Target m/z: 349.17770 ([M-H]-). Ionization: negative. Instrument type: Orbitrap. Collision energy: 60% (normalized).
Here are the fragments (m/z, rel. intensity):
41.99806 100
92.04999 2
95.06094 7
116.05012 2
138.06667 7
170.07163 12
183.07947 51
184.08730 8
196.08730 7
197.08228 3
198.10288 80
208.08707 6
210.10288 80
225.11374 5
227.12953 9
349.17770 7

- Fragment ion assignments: 210.10288 C13H12N3-; 198.10288 C12H12N3-; 183.07947 C11H9N3-; 170.07163 C10H8N3-; 41.99806 CNO-
- Can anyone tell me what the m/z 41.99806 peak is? CNO-
- Top-ranked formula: C19H22N6O
- RDB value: 12
- Functional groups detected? amide, benzene ring, piperidine, pyrazole
- What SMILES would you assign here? O=C(c1cc(C)n(C)n1)N1CCC(c2nc(-c3ccccc3)n[nH]2)CC1
